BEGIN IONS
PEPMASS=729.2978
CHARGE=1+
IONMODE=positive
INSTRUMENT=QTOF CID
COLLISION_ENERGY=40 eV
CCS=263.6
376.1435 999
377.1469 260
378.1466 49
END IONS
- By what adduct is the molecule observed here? [2M+Na]+
- Molecular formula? C20H20FN3O2
